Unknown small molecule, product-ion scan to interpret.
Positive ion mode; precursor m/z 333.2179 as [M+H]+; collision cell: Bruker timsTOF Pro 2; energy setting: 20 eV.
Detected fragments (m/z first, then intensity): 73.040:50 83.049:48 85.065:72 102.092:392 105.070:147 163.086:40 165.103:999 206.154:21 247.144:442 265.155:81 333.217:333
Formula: C19H28N2O3
Smiles: c1(COC2CCCC2)cccc(CNC(=O)NC2(C)CCOC2)c1
